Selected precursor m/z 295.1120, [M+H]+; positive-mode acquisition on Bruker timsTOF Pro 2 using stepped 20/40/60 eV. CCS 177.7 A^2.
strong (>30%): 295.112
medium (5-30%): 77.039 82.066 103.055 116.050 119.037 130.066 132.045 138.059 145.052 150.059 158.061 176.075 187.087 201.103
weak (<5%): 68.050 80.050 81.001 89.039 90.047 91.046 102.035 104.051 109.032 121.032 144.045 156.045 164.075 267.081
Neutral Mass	294.1038
Fragments	158.061 C10H8NO+; 130.066 C9H8N+; 116.050 C8H6N+
Formula	C14H18N2O3S
Rdbe	7
Groups	tertiary amine; nitrile; benzene ring
Name	4-({1-[2-(ethanesulfonyl)ethyl]azetidin-3-yl}oxy)benzonitrile
Smiles	O=S(=O)(CC)CCN1CC(Oc2ccc(C#N)cc2)C1
